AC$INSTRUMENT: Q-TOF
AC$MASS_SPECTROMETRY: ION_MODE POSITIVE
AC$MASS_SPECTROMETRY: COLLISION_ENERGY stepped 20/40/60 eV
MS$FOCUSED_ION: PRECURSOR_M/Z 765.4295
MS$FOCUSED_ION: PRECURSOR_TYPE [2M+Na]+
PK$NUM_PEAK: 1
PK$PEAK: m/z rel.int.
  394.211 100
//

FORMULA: C21H29N3O3
